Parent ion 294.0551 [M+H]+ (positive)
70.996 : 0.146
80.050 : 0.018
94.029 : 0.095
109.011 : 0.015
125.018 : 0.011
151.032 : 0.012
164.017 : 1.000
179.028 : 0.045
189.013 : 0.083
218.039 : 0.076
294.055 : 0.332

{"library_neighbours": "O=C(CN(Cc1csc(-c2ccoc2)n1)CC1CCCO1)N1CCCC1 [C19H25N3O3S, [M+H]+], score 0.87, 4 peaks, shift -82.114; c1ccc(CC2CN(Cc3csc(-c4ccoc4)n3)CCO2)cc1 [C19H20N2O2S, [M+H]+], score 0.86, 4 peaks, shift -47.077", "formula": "C12H11N3O4S", "fragments": "218.039 C10H8N3OS+, 164.017 C8H6NOS+", "smiles": "COCc1nn(Cc2csc(-c3ccoc3)n2)c(=O)o1", "name": "3-{[2-(furan-3-yl)-1,3-thiazol-4-yl]methyl}-5-(methoxymethyl)-2,3-dihydro-1,3,4-oxadiazol-2-one", "instrument": "Bruker timsTOF Pro 2", "collision_energy": "stepped 20/40/60 eV", "ccs": "163.1"}
